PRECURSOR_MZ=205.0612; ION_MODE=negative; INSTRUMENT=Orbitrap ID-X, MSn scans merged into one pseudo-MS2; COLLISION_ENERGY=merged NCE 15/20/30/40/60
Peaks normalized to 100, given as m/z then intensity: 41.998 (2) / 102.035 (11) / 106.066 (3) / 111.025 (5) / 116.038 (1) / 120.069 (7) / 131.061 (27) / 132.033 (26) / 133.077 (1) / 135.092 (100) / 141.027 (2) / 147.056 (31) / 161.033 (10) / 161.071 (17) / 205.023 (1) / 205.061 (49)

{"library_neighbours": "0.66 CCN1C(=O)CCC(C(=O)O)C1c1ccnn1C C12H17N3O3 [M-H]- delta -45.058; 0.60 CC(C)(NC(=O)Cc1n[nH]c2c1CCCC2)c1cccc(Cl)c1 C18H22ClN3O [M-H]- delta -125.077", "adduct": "[M-H]-", "candidate_formulas": "C5H11ClN6O (+0.9 ppm), C8H12F2N2S (-2.2 ppm), C5H10F4N2O2 (+3.1 ppm), C10H10N2O3 (-3.2 ppm)", "formula": "C10H10N2O3", "fragments": "147.056 C8H7N2O-; 132.033 C7H4N2O-; 131.061 C8H7N2-", "smiles": "Cn1c(=O)n(CC(=O)O)c2ccccc21"}
